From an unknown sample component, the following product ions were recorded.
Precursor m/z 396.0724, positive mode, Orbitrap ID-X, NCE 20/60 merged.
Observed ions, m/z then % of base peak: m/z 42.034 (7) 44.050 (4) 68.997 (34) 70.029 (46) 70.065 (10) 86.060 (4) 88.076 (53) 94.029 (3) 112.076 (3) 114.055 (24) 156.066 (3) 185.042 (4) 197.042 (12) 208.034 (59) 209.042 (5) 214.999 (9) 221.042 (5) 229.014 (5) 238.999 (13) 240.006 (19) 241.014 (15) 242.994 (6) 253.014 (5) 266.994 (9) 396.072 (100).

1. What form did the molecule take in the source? [M+H]+
2. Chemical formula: C21H17NO3S2
3. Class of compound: 1,4-benzodithiins
4. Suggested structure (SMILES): O=c1cc(-c2cccc3c2Sc2ccccc2S3)oc(N2CCOCC2)c1
